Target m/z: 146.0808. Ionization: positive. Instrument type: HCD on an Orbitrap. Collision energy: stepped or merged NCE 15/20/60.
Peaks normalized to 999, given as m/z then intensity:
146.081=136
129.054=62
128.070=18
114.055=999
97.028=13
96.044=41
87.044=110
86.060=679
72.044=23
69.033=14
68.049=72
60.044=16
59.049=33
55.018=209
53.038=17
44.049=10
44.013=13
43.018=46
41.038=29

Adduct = [M+H]+
Neutral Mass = 145.0739
Precursor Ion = C6H12NO3+
Formula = C6H11NO3
Groups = ester, ketone, methoxy, primary amine
Smiles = COC(=O)CCC(=O)CN
Name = Methyl aminolevulinate
